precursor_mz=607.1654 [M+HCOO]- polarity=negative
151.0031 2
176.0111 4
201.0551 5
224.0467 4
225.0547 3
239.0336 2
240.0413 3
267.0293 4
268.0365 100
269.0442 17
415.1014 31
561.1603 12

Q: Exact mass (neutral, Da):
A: 562.1686
Q: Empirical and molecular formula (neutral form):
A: C27H30O13
Q: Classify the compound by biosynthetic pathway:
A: Shikimates and Phenylpropanoids / Isoflavonoids / Isoflavones
Q: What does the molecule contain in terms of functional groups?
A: phenol, alcohol, glycoside, benzene ring
Q: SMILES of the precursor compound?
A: c1(-c2ccc(OC3OC(C)C(O)C(O)C3O)cc2)coc2cc(OC3OC(C)C(O)C(O)C3O)cc(O)c2c1=O
Q: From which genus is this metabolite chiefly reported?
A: Streptomyces
Q: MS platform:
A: Orbitrap ID-X
Q: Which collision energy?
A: NCE 15/20/60 merged
